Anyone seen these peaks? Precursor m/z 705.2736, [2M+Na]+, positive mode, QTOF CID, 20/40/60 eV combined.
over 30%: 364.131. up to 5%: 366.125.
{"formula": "C15H23N3O4S", "precursor_ion": "C30H46N6NaO8S2+"}
